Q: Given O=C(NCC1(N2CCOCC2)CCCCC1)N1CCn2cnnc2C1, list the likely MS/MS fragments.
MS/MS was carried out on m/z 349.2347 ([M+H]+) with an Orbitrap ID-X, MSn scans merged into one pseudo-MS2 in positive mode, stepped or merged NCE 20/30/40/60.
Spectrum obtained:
67.054:12[C5H7+] 70.040:8[C2H4N3+] 88.076:7[C4H10NO+] 95.086:27[C7H11+] 100.051:8 123.067:10[C5H7N4+] 125.082:36[C5H9N4+] 168.088:46[C6H10N5O+] 169.072:9 193.134:7[C11H17N2O+] 262.166:100[C13H20N5O+] 349.234:34[C17H29N6O2+]
